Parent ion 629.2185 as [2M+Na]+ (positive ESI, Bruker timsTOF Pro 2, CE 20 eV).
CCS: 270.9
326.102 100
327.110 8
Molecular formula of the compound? C13H21NO5S
